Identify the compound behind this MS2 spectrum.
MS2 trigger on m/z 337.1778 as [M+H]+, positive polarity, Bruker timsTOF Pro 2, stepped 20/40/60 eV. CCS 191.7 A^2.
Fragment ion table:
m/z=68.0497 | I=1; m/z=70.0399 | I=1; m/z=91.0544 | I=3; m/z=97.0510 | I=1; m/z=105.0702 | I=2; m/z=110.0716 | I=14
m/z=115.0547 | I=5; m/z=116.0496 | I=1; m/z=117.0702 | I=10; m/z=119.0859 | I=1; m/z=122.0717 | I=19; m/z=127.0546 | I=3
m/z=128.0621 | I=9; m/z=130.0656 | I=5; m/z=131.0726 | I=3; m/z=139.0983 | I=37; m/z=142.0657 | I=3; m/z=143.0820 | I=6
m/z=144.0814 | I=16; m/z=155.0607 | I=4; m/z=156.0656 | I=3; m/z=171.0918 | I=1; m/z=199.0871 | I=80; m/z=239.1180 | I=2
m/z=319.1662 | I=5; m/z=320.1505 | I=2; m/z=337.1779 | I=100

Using [M+H]+, the arithmetic 337.1778 - 1.0073 gives 336.1705 Da for M.
Within 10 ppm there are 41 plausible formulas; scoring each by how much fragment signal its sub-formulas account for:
C15H21FN6O2 -1.4 ppm, 95%
C18H20N6O +2.0 ppm, 95%
C16H25N4O2P -2.9 ppm, 93%
C15H24N6OS -8.1 ppm, 91%
C11H25N6O4P +9.0 ppm, 77%
Equal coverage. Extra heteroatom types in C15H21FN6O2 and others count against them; C18H20N6O stands (+2.0 ppm, RDBE 12).
Annotated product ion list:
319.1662 C18H19N6+, loss of water (H2O)
199.0871 C12H11N2O+, loss of C6H10N4
155.0607 C10H7N2+, loss of C8H14N4O
142.0657 C10H8N+, loss of C8H13N5O
139.0983 C6H11N4+, loss of C12H10N2O
122.0717 C6H8N3+, loss of C12H13N3O
110.0716 C5H8N3+, loss of C13H13N3O
Annotation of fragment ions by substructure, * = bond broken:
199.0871 *C(=O)c1cc(-c2ccc(C)cc2C)[nH]n1
139.0983 *NCc1nncn1C1CC1
122.0717 *Cc1nncn1C1CC1
110.0716 *c1nncn1C1CC1
Formula C18H20N6O - structure Cc1ccc(-c2cc(C(=O)NCc3nncn3C3CC3)n[nH]2)c(C)c1.
